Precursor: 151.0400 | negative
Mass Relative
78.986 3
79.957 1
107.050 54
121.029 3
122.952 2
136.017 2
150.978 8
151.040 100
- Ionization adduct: [M-H]-
- Candidate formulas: C8H8O3 (-0.4 ppm), C6H10F2S (+1.0 ppm)
- Formula: C8H8O3
- Give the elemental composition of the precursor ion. C8H7O3-
- Which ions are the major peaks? 107.050 C7H7O-
- What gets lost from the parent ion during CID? CO2 (carbon dioxide) to 107.050
- What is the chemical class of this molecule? Benzenoids > Benzene and substituted derivatives
- What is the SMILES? O=C(O)C(O)c1ccccc1
- Which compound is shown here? mandelic acid
- Detected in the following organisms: Pisolithus tinctorius, Pisolithus arhizus, Prunus zippeliana, Prunus persica and others
- Which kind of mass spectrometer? Orbitrap ID-X
- CE: NCE 15%
